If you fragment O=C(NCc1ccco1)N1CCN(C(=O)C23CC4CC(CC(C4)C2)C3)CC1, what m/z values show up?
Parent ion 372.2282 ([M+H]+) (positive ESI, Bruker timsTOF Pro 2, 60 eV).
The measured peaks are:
high (>30%) | 135.117
mid (5-30%) | 79.054, 93.070, 107.086
low (<5%) | 77.039, 81.034, 81.070, 91.054
Ion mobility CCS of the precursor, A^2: 188.6
